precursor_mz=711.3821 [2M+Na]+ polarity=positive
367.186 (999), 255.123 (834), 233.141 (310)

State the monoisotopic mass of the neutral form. 344.1961
Which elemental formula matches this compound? C17H24N6O2
Which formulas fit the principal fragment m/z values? 367.186 C17H24N6NaO2+; 255.123 C12H16N4NaO+; 233.141 C12H17N4O+
Output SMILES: CCCc1noc(C(C)N2CCC(C(=O)Nc3ncccn3)CC2)n1
Instrument: Bruker timsTOF Pro 2
Which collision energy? 40 eV
Collision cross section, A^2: 260.4
